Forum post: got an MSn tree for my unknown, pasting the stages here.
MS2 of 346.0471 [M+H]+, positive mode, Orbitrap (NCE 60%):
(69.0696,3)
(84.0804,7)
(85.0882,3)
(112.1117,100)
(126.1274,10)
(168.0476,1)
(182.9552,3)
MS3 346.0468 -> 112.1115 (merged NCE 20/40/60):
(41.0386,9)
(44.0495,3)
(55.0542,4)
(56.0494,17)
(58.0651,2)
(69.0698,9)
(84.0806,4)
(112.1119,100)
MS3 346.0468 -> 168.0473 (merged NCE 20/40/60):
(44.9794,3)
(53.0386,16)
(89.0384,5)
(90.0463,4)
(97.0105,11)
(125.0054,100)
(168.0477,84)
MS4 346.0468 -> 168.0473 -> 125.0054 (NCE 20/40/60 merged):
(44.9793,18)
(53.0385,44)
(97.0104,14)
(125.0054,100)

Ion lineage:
C14H21BrNO2S+ -(C7H7BrO2S)-> C7H14N+
C14H21BrNO2S+ -(C6H11BrO)-> C8H10NOS+ -(C2H5N)-> C6H5OS+
1. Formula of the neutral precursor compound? C14H20BrNO2S
2. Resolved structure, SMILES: c1cc(Br)ccc1S(=O)(=O)CC(C)N1CCCCC1
